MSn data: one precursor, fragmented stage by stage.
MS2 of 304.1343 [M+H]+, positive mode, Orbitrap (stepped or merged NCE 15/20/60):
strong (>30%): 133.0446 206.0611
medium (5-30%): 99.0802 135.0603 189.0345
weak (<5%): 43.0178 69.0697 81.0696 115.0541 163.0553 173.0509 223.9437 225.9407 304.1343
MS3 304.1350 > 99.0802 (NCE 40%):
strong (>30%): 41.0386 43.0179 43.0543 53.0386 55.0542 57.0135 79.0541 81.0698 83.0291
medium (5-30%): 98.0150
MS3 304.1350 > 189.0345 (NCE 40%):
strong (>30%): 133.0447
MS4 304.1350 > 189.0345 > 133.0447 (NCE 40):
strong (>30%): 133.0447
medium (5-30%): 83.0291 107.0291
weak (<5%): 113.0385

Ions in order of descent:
C17H19FNO3+ -(C11H8FNO2)-> C6H11O+
C17H19FNO3+ -(C6H13NO)-> C11H6FO2+ -(C2O2)-> C9H6F+
1. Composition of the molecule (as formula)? C17H18FNO3
2. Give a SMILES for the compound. c1(F)ccc(-c2ccc(C(=O)NC3(C)CCOCC3)o2)cc1
